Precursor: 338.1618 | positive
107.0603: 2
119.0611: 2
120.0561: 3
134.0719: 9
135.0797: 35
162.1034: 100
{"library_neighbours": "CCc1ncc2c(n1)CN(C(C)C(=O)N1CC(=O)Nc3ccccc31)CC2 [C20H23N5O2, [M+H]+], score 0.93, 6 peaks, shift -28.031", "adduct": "[M+H]+", "formula": "C18H19N5O2", "fragments": "162.1034 C9H12N3+; 134.0719 C7H8N3+", "rdbe": "12", "smiles": "CC(C(=O)N1CC(=O)Nc2ccccc21)N1CCc2cncnc2C1", "instrument": "Bruker timsTOF Pro 2", "collision_energy": "40 eV", "ccs": "180.4"}
